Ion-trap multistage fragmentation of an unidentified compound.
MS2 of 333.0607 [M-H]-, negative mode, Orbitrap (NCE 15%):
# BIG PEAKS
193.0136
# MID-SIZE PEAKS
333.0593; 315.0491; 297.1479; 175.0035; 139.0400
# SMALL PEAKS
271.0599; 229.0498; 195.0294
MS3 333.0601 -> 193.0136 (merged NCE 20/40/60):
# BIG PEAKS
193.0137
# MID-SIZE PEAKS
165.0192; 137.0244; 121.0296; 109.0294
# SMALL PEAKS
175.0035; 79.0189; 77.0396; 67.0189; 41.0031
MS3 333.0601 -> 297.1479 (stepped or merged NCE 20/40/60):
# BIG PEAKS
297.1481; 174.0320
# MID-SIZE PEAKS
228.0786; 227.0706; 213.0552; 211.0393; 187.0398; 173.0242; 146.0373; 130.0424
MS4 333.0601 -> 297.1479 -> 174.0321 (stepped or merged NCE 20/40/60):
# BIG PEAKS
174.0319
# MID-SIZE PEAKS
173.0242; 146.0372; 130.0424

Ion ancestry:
C16H13O8- -(C7H8O3)-> C9H5O5-
1. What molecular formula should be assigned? C16H14O8
2. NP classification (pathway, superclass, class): Shikimates and Phenylpropanoids > Flavonoids > Dihydroflavonols
3. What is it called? Cedrin
4. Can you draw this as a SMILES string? Cc1c(O)cc2c(c1O)C(=O)C(O)C(c1cc(O)c(O)c(O)c1)O2
